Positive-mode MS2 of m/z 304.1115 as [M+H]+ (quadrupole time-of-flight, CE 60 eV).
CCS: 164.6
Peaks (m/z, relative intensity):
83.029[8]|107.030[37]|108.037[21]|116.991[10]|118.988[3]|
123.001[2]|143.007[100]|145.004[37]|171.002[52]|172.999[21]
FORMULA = C14H19ClFNO3
SMILES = Cc1cc(C(=O)N(C)CC(C)(CO)CO)c(Cl)cc1F
